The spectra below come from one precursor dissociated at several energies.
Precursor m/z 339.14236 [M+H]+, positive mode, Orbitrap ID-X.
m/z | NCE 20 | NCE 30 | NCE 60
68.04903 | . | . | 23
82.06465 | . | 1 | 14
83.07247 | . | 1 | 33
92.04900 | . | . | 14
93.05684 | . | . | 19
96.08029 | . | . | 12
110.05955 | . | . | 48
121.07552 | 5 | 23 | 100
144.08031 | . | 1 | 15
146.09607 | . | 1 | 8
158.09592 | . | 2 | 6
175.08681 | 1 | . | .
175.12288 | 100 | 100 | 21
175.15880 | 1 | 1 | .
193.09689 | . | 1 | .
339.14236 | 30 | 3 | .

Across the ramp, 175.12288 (C11H15N2+) is the base peak at the low end and 121.07552 (C7H9N2+) at the high end.
Formula	C16H17F3N4O
Smiles	FC(F)(F)c1ccnc(OC2CCN(Cc3ccccn3)CC2)n1
